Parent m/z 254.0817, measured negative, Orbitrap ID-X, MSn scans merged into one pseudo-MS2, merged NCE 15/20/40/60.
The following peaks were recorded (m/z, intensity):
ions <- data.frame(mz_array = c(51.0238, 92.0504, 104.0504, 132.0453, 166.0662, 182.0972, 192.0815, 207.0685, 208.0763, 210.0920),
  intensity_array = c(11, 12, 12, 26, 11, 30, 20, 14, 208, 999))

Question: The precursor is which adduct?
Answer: [M-H]-
Question: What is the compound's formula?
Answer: C15H13NO3
Question: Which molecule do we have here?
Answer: Ketorolac
Question: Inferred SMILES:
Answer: O=C(c1ccccc1)c1ccc2n1CCC2C(=O)O
